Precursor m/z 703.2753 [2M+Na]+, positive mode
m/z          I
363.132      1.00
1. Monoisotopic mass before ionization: 340.1423
2. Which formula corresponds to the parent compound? C19H20N2O4
3. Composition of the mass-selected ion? C38H40N4NaO8+
4. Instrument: Bruker timsTOF Pro 2
5. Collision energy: 40 eV
6. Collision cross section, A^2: 264.9
